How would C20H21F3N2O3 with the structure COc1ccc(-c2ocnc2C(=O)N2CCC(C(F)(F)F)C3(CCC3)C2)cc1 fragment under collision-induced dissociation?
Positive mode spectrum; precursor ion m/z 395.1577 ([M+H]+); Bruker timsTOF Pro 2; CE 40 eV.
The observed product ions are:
abundant [>30%]:
146.061 / 174.056 / 202.051 [C11H8NO3+]
less abundant [5-30%]:
119.050 [C8H7O+] / 135.045
low abundance [<5%]:
192.066
Collision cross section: 182.6
